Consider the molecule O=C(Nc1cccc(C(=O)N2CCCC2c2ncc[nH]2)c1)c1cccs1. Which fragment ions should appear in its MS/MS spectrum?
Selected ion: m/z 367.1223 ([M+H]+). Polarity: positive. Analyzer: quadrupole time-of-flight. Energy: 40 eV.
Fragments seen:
121.077 999 C7H9N2+
230.027 871 C12H8NO2S+
110.991 151 C5H3OS+
202.032 99 C11H8NOS+
169.053 90
184.022 88 C11H6NS+
106.053 76 C6H6N2+
232.026 62
119.061 46 C7H7N2+
170.060 46 C11H8NO+
174.037 26 C10H8NS+
201.024 26
CCS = 186.4
